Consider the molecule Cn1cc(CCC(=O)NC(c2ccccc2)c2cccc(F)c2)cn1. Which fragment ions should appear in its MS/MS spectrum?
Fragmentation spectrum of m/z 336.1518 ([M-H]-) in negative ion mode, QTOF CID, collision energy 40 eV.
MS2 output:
peaks = {95.031: 100.0, 102.034: 16.9, 120.026: 8.2, 81.046: 6.1, 75.023: 5.6, 226.065: 5.4, 107.063: 3.7, 122.038: 3.6, 137.041: 3.5, 135.056: 3.4, 80.050: 3.1, 102.038: 3.0, 146.063: 3.0, 137.039: 2.1}
Ion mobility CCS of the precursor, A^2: 181.9
